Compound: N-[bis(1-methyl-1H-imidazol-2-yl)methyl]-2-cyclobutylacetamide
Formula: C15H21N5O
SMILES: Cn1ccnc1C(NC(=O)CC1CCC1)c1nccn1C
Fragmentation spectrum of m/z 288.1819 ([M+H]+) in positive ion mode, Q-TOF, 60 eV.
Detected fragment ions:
83.060 417 C4H7N2+
93.045 310 C5H5N2+
106.052 240
107.061 999
110.071 343 C5H8N3+
120.056 211 C6H6N3+
159.067 245 C8H7N4+
175.098 315 C9H11N4+
Ion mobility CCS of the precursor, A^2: 167.9
